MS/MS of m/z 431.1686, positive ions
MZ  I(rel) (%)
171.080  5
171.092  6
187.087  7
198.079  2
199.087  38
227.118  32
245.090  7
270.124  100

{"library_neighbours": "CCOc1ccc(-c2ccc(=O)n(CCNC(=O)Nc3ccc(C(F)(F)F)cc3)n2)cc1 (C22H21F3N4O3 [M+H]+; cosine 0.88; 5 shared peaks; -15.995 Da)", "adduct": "[M+H]+", "formula": "C22H21F3N4O2", "fragments": "270.124 C15H16N3O2+; 245.090 C11H12F3N2O+; 227.118 C14H15N2O+; 199.087 C12H11N2O+; 187.087 C11H11N2O+", "rdbe": "13", "groups": "urea, benzene ring, trifluoromethyl", "smiles": "Cc1ccc(-c2ccc(=O)n(CCCNC(=O)Nc3cccc(C(F)(F)F)c3)n2)cc1", "instrument": "Orbitrap ID-X", "collision_energy": "stepped or merged NCE 15/20/60"}
